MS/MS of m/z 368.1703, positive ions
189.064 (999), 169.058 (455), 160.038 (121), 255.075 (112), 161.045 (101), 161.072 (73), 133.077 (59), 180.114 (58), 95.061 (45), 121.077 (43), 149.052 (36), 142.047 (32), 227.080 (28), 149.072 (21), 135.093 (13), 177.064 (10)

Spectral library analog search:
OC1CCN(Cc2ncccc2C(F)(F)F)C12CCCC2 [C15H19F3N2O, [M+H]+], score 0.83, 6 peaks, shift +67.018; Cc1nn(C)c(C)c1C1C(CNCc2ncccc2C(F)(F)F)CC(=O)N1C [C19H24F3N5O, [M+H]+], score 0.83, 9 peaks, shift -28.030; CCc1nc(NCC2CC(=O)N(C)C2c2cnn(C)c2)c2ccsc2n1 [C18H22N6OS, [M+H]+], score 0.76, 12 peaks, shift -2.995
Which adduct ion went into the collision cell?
[M+H]+
Which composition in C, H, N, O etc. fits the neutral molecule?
C17H20F3N5O
Annotate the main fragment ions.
255.075 C12H10F3N2O+, 189.064 C8H8F3N2+, 180.114 C9H14N3O+, 161.072 C9H9N2O+, 160.038 C7H5F3N+
Annotated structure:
CN1C(=O)CC(CNCc2ncccc2C(F)(F)F)C1c1cnn(C)c1
Instrument:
Bruker timsTOF Pro 2
Energy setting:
40 eV
Collision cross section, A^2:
182.9
